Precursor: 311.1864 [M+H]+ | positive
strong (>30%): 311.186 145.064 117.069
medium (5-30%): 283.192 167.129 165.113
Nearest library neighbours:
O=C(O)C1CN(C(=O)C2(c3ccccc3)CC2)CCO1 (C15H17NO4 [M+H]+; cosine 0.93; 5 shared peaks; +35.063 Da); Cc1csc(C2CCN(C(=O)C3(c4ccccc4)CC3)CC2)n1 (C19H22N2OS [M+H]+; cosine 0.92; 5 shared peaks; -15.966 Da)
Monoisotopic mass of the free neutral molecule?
310.1794
Q: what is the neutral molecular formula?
C18H22N4O
What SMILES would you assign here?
c1(C2(C(=O)N3CCC(c4n[nH]c(C)n4)CC3)CC2)ccccc1
Instrument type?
Orbitrap ID-X
CE:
NCE 20
